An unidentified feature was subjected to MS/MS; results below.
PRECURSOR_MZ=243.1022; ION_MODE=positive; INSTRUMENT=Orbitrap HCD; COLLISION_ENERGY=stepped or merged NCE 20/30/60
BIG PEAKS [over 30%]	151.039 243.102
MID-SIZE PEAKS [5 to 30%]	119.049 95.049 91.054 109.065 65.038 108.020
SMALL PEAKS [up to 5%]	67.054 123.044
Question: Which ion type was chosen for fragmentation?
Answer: [M+H]+
Question: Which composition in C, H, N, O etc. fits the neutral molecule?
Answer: C15H14O3
Question: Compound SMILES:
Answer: COc1ccc(C(=O)c2ccc(C)cc2)c(O)c1
Question: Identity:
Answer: Mexenone
